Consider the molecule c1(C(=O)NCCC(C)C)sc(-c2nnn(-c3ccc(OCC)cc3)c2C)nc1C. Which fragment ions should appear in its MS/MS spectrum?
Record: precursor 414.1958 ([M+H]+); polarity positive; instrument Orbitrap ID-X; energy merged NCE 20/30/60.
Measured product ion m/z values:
LARGE (> 30 %): 146.0597 386.1900
MEDIUM (5–30 %): 100.0212 [C4H6NS+] 172.0628 216.0713 218.0632 299.0849 414.1964 [C21H28N5O2S+]
